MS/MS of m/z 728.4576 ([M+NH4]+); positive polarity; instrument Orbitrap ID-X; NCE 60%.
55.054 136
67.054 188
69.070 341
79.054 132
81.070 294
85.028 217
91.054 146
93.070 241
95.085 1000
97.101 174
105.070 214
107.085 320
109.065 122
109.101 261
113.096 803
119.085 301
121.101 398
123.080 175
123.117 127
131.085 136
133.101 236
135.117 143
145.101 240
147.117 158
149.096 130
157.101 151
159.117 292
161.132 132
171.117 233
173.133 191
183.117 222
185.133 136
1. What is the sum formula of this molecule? C38H62O12
2. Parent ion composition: C38H66NO12+
3. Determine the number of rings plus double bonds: 8
4. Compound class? Steroids and steroid derivatives / Steroidal glycosides
5. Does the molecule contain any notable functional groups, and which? ester; ketone; alcohol; glycoside; steroid-type tetracycle
6. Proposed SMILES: CC(=O)OC1CC2(C)C3CC=C4C(CC(OC5OC(CO)C(O)C(O)C5O)C(O)C4(C)C)C3(C)CCC2(C)C1C(C)(O)C(=O)CCC(C)(C)O
